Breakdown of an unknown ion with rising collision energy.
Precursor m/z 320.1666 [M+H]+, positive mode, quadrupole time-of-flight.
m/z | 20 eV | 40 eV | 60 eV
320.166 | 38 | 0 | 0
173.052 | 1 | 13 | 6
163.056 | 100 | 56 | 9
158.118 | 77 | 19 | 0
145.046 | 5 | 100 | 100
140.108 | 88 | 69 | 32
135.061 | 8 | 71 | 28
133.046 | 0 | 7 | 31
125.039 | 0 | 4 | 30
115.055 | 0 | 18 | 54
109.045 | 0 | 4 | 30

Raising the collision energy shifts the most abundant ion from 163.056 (C10H8FO+) to 145.046 (C10H6F+).
- what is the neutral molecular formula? C18H22FNO3
- Proposed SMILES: O=C(O)CCC1CCCCN1C(=O)C1CC1c1ccc(F)cc1
